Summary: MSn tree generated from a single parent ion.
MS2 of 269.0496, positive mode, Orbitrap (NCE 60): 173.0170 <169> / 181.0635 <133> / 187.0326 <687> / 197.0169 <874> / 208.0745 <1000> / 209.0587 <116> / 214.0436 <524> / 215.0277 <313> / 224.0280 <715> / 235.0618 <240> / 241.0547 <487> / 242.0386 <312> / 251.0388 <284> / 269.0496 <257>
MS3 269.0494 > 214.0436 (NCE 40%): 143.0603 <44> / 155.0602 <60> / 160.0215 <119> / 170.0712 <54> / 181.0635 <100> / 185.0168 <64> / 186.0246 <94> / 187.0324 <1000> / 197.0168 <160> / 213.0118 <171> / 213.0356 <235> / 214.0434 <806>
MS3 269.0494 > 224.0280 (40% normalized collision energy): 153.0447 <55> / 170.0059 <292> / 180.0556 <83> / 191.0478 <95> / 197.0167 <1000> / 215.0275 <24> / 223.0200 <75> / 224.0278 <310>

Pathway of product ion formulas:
C13H9N4OS+ -(C2HNO)-> C11H8N3S+
C13H9N4OS+ -(CH3NO)-> C12H6N3S+
- So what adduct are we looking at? [M+H]+
- Anyone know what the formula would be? C13H8N4OS
- Which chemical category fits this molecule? Organoheterocyclic compounds > Benzothiazoles
- SMILES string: C(=C1C(=O)Nc2ccc3ncsc3c21)c1cnc[nH]1
